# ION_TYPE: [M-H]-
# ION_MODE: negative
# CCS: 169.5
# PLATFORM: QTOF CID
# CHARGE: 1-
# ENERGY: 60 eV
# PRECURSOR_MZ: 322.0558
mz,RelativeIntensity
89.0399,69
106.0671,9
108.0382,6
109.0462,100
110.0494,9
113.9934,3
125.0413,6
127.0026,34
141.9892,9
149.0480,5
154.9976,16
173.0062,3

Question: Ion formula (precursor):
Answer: C15H13FNO4S-
Question: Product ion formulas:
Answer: 154.9976 C7H4FOS-; 141.9892 C6H3FOS-; 127.0026 C6H4FS-; 109.0462 C7H6F-; 89.0399 C7H5-
Question: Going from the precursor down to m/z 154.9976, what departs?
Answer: C8H9NO3
Question: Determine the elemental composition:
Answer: C15H14FNO4S
Question: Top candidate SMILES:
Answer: O=S(=O)(Nc1ccc(C(=O)O)cc1C)c1cccc(F)c1C
